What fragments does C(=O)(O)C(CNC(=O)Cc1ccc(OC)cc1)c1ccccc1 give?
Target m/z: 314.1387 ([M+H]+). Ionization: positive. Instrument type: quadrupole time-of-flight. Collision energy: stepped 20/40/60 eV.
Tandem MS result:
MAJOR (above 30% of base peak): [120.0814	121.0655	148.0765]
MODERATE (5-30%): [77.0397	78.0471	91.0549	103.0550	150.0922	166.0869	178.0873	268.1341	296.1291]
Ion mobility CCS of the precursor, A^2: 255.2
